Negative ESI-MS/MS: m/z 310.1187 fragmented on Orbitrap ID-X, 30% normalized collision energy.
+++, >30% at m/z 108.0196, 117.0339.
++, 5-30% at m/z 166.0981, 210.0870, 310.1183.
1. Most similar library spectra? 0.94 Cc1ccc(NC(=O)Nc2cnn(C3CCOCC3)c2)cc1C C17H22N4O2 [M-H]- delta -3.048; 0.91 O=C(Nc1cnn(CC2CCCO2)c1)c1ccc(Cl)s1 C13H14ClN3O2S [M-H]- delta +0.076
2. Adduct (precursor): [M-H]-
3. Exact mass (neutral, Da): 311.1270
4. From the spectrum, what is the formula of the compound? C17H17N3O3
5. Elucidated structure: O=C(Nc1cnn(C2CCOCC2)c1)c1cc2ccccc2o1
